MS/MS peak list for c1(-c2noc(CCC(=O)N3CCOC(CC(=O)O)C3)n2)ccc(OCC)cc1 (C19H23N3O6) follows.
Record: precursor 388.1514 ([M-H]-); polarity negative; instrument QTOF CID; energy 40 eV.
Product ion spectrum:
70.029 179 C3H4NO-
110.061 118 C6H8NO-
118.029 81
144.066 350 C6H10NO3-
187.052 51 C10H7N2O2-
213.066 354 C12H9N2O2-
228.089 32
261.088 999
Ion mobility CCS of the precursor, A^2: 196.0
